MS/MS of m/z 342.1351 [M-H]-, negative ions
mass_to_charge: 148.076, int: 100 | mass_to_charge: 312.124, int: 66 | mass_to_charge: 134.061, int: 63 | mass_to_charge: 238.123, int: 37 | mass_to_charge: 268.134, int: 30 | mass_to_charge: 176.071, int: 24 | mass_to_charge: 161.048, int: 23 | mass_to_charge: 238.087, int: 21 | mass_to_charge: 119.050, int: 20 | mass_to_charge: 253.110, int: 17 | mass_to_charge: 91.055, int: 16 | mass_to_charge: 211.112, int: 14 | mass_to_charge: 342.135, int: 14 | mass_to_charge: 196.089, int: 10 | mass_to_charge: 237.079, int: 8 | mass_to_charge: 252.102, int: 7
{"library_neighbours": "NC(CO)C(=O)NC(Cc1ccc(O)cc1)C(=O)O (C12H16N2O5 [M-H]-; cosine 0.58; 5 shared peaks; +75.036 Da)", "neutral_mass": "343.1420", "candidate_formulas": "C10H23F2N7S2 (-0.2 ppm), C19H21NO5 (+1.2 ppm), C9H19F2N7O5 (+2.3 ppm); 24 CHNOPSFCl formulas within 5 ppm", "formula": "C19H21NO5", "smiles": "COc1ccc(C(CO)N(C)C(=O)c2cc(C(=O)O)ccc2C)cc1", "instrument": "Orbitrap ID-X", "collision_energy": "NCE 30%"}
